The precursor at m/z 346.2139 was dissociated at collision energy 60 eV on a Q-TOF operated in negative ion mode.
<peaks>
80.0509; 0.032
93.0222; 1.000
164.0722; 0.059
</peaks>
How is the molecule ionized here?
[M-H]-
Assigned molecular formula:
C19H29N3O3
What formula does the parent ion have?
C19H28N3O3-
Note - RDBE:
7
Best-matching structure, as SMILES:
CC1(C)CC(NC(=O)c2ccnc(OC3CCOC3)c2)CC(C)(C)N1
